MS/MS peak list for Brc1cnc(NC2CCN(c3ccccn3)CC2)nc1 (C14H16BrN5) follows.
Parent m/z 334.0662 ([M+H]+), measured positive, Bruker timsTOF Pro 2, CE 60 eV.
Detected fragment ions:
strong (>30%): 78.035 [C5H4N+] 107.061 [C6H7N2+]
medium (5-30%): 119.061 [C7H7N2+] 132.069 [C8H8N2+] 133.076 [C8H9N2+]
weak (<5%): 80.050 [C5H6N+] 116.050 [C8H6N+] 131.061 [C8H7N2+] 145.077 [C9H9N2+] 146.084 [C9H10N2+]
CCS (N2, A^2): 175.5
